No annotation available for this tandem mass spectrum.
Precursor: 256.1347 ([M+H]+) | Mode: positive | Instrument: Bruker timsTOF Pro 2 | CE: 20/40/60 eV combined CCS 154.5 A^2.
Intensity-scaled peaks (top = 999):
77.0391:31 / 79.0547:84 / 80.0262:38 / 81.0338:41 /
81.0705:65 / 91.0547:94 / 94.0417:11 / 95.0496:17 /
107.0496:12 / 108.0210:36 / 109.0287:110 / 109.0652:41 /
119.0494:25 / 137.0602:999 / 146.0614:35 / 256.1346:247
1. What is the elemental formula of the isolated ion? C13H19FNO3+
2. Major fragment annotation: 137.0602 C8H9O2+; 109.0652 C7H9O+; 109.0287 C6H5O2+; 91.0547 C7H7+; 81.0705 C6H9+; 81.0338 C5H5O+; 80.0262 C5H4O+; 79.0547 C6H7+
3. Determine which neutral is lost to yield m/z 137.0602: C5H10FNO
4. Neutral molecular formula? C13H18FNO3
5. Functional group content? amide, morpholine, furan
6. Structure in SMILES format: CCCc1occc1C(=O)N1CCOC(CF)C1
7. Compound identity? 2-(fluoromethyl)-4-(2-propylfuran-3-carbonyl)morpholine
